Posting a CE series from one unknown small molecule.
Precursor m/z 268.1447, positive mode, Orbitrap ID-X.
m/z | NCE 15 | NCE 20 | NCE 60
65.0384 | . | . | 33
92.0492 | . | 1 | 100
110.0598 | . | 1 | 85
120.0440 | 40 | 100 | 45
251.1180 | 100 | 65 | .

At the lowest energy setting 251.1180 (C16H15N2O+) is the base peak; at the highest, 92.0492 (C6H6N+) is.
Q: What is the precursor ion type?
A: [M+H]+
Q: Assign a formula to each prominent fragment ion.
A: 251.1180 C16H15N2O+; 120.0440 C7H6NO+; 92.0492 C6H6N+
Q: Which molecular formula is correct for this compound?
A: C16H17N3O
Q: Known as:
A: N-[(1R,2R)-1-amino-2,3-dihydro-1H-inden-2-yl]-5-methylpyridine-3-carboxamide
Q: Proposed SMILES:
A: Cc1cncc(C(=O)NC2Cc3ccccc3C2N)c1
